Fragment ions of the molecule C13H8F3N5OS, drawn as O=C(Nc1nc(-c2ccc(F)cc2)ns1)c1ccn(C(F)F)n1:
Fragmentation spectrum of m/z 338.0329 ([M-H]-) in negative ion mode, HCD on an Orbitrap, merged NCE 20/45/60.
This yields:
338.0321;1.00 (C13H7F3N5OS-)
185.0274;0.82
135.0308;0.18
165.0212;0.05
50.0031;0.05 (C3N-)
77.0140;0.03 (C4HN2-)
288.0358;0.03 (C12H7FN5OS-)
90.0093;0.03 (C4N3-)
117.0267;0.02 (C4H3F2N2-)
92.0249;0.02 (C4H2N3-)
67.0297;0.02 (C3H3N2-)
